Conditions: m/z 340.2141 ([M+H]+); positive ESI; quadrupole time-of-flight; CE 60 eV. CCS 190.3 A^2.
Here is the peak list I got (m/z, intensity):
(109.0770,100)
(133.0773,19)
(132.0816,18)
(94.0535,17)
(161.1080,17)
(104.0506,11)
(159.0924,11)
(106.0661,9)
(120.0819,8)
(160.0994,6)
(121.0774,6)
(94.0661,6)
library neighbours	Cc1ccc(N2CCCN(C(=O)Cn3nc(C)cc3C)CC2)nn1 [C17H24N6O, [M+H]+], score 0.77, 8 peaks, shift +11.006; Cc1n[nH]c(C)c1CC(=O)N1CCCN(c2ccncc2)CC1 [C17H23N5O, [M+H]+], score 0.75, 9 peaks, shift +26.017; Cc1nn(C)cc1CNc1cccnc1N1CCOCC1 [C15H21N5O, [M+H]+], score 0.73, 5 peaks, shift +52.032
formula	C19H25N5O
fragments	161.1080 C10H13N2+, 133.0773 C8H9N2+, 132.0816 C9H10N+, 109.0770 C6H9N2+, 94.0535 C5H6N2+
name	2-{1-methyl-1H,4H,5H,6H,7H-imidazo[4,5-c]pyridin-5-yl}-1-(4-phenylpiperazin-1-yl)ethan-1-one
smiles	Cn1cnc2c1CCN(CC(=O)N1CCN(c3ccccc3)CC1)C2
